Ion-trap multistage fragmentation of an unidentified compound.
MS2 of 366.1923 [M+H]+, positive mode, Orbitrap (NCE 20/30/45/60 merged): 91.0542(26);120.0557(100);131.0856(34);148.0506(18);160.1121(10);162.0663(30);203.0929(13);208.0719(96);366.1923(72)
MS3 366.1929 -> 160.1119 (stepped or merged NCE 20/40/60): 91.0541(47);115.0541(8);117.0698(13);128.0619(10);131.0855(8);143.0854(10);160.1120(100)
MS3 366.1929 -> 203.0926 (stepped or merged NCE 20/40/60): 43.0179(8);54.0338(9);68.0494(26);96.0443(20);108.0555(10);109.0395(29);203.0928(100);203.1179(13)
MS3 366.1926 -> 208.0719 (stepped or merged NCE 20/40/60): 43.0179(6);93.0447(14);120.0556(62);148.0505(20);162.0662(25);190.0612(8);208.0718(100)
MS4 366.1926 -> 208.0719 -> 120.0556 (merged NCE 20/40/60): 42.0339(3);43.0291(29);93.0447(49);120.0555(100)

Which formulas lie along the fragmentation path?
C20H24N5O2+ -(C9H10N4O2)-> C11H14N+
C20H24N5O2+ -(C10H13NO)-> C10H11N4O+
Question: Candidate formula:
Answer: C20H23N5O2
Question: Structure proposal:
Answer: Cc1oc(-c2cnn(C)c2)nc1C(=O)N1CC(CN)C(c2ccccc2)C1
